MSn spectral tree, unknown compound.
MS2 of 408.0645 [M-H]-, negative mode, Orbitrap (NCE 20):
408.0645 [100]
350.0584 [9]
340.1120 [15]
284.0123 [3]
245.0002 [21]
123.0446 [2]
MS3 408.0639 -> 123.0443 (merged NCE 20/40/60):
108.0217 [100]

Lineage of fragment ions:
C22H15ClNO5- -(C15H8ClNO3)-> C7H7O2-
Question: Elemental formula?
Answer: C22H16ClNO5
Question: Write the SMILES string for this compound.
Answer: COc1ccc(OCC(=O)Nc2ccc3c(=O)c4cccc(Cl)c4oc3c2)cc1
